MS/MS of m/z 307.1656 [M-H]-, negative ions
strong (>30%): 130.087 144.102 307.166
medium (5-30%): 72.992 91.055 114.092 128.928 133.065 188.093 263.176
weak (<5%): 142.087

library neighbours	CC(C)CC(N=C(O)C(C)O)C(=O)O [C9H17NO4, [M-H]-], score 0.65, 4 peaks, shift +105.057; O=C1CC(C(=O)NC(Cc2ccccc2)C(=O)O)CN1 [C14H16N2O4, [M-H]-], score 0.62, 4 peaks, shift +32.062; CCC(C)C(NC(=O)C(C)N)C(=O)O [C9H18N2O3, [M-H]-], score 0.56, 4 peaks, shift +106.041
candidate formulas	C10H25N6O3P (+1.0 ppm), C16H24N2O4 (-2.4 ppm), C9H21FN8O3 (+2.6 ppm), C16H27ClF2O (+3.3 ppm), C9H24N8O2S (-4.6 ppm); 10 CHNOPSFCl formulas within 5 ppm
formula	C16H24N2O4
fragments	263.176 C15H23N2O2-; 144.102 C7H14NO2-; 133.065 C9H9O-; 130.087 C6H12NO2-; 114.092 C6H12NO-
smiles	CC(C)CC(NC(=O)C(O)C(N)Cc1ccccc1)C(=O)O
name	Bestatin
reported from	Streptomyces olivoreticuli, Streptomyces abikoensis
instrument	Orbitrap ID-X
collision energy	NCE 30
